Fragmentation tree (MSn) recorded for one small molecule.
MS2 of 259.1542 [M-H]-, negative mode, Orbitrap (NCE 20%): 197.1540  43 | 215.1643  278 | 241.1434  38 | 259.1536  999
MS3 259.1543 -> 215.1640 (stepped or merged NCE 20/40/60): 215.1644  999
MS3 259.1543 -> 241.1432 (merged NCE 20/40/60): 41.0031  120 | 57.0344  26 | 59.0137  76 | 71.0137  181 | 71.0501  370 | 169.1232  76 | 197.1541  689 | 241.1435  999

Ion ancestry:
C13H23O5- -(CO2)-> C12H23O3-
C13H23O5- -(H2O)-> C13H21O4-
Elemental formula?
C13H24O5
What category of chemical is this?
Hydroxy acids and derivatives / Medium-chain hydroxy acids and derivatives
Putative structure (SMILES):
CC(O)CCCCCCC(CCC(=O)O)C(=O)O
